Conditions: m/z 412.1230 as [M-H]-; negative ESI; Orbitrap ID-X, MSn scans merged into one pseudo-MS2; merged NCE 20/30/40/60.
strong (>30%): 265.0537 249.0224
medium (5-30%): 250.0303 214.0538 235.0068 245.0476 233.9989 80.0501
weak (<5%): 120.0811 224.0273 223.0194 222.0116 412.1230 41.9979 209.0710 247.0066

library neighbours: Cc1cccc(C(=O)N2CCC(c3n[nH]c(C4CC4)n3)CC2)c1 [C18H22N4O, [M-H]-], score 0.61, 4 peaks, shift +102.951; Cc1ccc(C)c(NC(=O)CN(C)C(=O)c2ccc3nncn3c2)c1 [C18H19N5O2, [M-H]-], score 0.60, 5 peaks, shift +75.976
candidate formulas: C15H23N7O3S2 (-0.2 ppm), C11H19F3N9O3P (+0.5 ppm), C22H21ClFN3O2 (-0.9 ppm); 82 CHNOPSFCl formulas within 5 ppm
formula: C22H21ClFN3O2
smiles: Cc1ccc(C)c(NC(=O)N2CCc3c(c(=O)c4ccc(Cl)c(F)c4n3C)C2)c1
